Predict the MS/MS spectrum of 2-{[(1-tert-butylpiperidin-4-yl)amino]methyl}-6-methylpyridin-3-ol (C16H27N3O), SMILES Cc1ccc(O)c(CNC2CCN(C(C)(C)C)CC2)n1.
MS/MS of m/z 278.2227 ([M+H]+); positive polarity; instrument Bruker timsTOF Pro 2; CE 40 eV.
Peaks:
82.0646 2 [C5H8N+]
84.0813 72 [C5H10N+]
94.0653 13 [C6H8N+]
101.1073 4 [C5H13N2+]
122.0604 100 [C7H8NO+]
139.0868 5 [C7H11N2O+]
140.1435 9 [C9H18N+]
157.1706 3 [C9H21N2+]
Collision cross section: 166.7
